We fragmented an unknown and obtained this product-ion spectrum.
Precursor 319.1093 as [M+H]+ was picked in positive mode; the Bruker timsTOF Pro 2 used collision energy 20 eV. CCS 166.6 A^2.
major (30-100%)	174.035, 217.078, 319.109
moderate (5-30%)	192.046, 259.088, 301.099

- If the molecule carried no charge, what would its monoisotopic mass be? 318.1016
- Parent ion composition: C16H16FN2O4+
- Main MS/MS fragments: 259.088 C14H12FN2O2+; 217.078 C12H10FN2O+; 174.035 C10H5FNO+
- What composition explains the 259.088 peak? C14H12FN2O2+
- Which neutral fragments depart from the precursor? C2H4O2 (acetic acid) to 259.088
- What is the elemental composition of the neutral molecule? C16H15FN2O4
- What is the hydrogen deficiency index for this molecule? 10
- functional_groups: carboxylic acid; amide; benzene ring; pyridine; morpholine; aryl fluoride
- Title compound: 2-[4-(6-fluoroquinoline-8-carbonyl)morpholin-3-yl]acetic acid
- Elucidated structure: O=C(O)CC1COCCN1C(=O)c1cc(F)cc2cccnc12
